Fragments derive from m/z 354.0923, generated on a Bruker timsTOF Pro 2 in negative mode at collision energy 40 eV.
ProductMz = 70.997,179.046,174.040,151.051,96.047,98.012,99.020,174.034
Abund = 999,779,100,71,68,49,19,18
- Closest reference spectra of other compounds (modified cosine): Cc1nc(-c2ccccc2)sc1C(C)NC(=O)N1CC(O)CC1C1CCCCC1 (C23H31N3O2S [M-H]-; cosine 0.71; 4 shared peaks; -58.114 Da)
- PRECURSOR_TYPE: [M-H]-
- Candidate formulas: C10H19ClFN7O2S (+0.6 ppm), C18H17N3O3S (+1.4 ppm), C10H18F5N3O3S (+1.9 ppm), C8H21ClF2N5O4P (+2.3 ppm), C13H24Cl2N3O2P (+3.5 ppm); 93 CHNOPSFCl formulas within 10 ppm
- Formula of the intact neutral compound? C18H17N3O3S
- Functional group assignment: amide, benzene ring, furan, thiazole
- Tentative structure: c1cccc(-c2nc(C)c(C(=O)NCC(=O)NCc3ccco3)s2)c1
- Name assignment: N-[(furan-2-yl)methyl]-2-[(4-methyl-2-phenyl-1,3-thiazol-5-yl)formamido]acetamide
